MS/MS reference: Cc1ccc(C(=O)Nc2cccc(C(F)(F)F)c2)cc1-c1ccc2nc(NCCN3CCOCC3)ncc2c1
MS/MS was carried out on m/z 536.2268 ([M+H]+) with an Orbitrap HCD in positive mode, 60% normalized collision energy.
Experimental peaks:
70.0650 0.22 = C4H8N+ / 84.0807 0.10 = C5H10N+ / 86.0963 0.03 = C5H12N+ / 114.0913 1.00 = C6H12NO+ / 168.0255 0.04 = C8H4F2NO+ / 259.1104 0.05 / 260.1186 0.05 = C17H14N3+ / 261.1263 0.33 / 293.1164 0.02 / 306.1241 0.03 / 449.1586 0.69 = C25H20F3N4O+
